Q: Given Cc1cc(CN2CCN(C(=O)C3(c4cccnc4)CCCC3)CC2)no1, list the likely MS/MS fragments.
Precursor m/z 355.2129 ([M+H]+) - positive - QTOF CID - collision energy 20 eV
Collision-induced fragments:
(355.2135 95)
(312.1710 7)
(300.1713 4)
(272.1762 100)
(217.1339 7)
(182.1291 5)
(181.1214 3)
(146.0969 40)
